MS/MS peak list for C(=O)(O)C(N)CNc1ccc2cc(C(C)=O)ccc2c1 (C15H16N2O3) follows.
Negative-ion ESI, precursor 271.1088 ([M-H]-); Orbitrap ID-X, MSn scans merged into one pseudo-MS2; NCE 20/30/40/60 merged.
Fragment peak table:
high: 184.0765	141.0583 | mid: 271.1079	142.0661 | low: 74.0243	140.0505
